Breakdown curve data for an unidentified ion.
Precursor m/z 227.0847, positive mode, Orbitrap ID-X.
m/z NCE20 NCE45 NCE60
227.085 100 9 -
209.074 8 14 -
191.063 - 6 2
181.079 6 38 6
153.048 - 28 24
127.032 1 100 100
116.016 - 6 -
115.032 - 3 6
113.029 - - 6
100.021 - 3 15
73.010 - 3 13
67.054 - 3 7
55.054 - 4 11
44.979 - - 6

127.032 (C5H7N2S+) becomes the base peak at high energy, while 227.085 (C10H15N2O2S+) holds that role at low energy.
ADDUCT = [M+H]+
FRAGMENTS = 209.074 C10H13N2OS+, 181.079 C9H13N2S+, 153.048 C7H9N2S+, 127.032 C5H7N2S+, 100.021 C4H6NS+, 55.054 C4H7+
FORMULA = C10H14N2O2S
SMILES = O=C(O)C1CCN(c2nc(C)cs2)CC1
